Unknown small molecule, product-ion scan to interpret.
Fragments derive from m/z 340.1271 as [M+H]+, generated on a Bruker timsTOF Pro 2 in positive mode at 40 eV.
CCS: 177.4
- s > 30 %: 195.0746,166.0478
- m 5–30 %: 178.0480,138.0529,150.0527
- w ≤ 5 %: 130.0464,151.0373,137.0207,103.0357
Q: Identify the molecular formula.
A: C16H16F3N3O2
Q: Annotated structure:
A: NC(=O)C1CN(Cc2cc(-c3ccccc3)on2)CC1C(F)(F)F
